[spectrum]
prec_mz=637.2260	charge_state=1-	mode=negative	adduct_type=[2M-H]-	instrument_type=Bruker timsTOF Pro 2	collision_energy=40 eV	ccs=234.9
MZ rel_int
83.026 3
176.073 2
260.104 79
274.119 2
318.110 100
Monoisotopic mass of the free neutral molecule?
319.1168
What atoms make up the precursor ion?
C30H33N6O10-
Which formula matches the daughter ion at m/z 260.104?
C13H14N3O3-
Chemical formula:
C15H17N3O5
Total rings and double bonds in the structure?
9
Proposed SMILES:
Cc1nc(C(C)(C)NC(=O)c2cccc(OCC(=O)O)c2)no1
